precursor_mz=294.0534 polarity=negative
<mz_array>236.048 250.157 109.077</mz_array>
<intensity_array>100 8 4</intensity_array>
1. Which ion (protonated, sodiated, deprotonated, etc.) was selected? [M-H]-
2. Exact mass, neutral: 295.0611
3. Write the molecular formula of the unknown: C14H14ClNO4
4. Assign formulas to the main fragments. 236.048 C12H11ClNO2-
5. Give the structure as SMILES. O=C(O)COc1ccc(NC(=O)C2CC=CC2)cc1Cl
6. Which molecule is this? 2-[2-chloro-4-(cyclopent-3-ene-1-amido)phenoxy]acetic acid
7. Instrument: Bruker timsTOF Pro 2
8. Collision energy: 20 eV
9. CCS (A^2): 175.7
